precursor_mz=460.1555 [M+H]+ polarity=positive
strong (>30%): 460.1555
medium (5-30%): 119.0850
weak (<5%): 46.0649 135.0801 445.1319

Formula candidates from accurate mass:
C27H22FNO5 (0.0 ppm), C22H25F4NO3S (-2.0 ppm), C21H26N5O3PS (-2.6 ppm), C13H27FN7O6PS (+3.7 ppm); 124 CHNOPSFCl formulas within 5 ppm
What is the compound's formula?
C27H22FNO5
Exercise: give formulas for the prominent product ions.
445.1319 C26H20FNO5+
Substructures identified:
methoxy, benzene ring, pyridine, aryl fluoride
Report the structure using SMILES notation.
COc1ccc2c(Cc3ccccc3F)c3n(c(=O)c2c1OC)CCc1cc2c(cc1-3)OCO2
What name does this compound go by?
KRN5
Instrument:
Orbitrap ID-X
Collision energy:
20% (normalized)
